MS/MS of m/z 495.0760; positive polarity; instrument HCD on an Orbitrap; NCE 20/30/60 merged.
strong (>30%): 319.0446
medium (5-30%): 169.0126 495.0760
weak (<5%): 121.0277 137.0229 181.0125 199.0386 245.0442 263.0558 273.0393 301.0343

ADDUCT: [M+H]+
CANDIDATE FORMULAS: C16H19ClN4O12 (-0.2 ppm), C21H18O14 (-1.9 ppm), C20H22Cl2F6OS (+3.0 ppm); 285 CHNOPSFCl formulas within 5 ppm
FORMULA: C21H18O14
NEUTRAL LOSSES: C6H8O6 (an anhydro-hexuronic acid) to 319.0446
CLASS: Phenylpropanoids and polyketides > Flavonoids
SMILES: C1(O)C(C(=O)O)OC(Oc2c(O)cc(O)c3c(=O)c(O)c(-c4ccc(O)c(O)c4)oc23)C(O)C1O
NAME: Hibifolin
